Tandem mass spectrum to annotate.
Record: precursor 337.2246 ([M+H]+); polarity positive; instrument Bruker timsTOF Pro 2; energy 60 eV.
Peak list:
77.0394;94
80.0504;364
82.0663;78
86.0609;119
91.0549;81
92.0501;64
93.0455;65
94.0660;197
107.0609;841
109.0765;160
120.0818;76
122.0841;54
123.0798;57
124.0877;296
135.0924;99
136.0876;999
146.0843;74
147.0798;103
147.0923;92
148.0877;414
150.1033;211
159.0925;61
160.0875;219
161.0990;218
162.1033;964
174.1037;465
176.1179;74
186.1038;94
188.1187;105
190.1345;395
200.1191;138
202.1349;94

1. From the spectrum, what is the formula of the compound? C17H28N4O3
2. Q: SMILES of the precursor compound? Cc1cnc(N2CC(COCC(=O)N(C)C)OC(C)(C)C2)nc1C
